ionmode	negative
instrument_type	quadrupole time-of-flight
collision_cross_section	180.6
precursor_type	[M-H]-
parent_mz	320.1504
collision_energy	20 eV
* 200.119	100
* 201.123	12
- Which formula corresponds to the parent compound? C18H19N5O
- Elemental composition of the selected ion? C18H18N5O-
- Assign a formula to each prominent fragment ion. 200.119 C12H14N3-
- Structure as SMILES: c1cnccc1NC(=O)N1CCCC1c1nc2cc(C)ccc2[nH]1
